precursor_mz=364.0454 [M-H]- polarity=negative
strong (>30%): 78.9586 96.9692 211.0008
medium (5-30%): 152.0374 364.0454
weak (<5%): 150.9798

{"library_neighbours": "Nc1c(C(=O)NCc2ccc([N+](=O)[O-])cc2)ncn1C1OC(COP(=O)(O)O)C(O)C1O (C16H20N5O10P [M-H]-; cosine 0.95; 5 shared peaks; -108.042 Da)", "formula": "C10H13FN5O7P", "diagnostic_ions": "96.9692 = dihydrogen phosphate; 78.9586 = metaphosphate", "class": "Purine ribonucleotides", "smiles": "Nc1nc(F)nc2c1ncn2C1OC(COP(=O)(O)O)C(O)C1O", "name": "fludarabine phosphate", "instrument": "Orbitrap ID-X", "collision_energy": "30% (normalized)"}
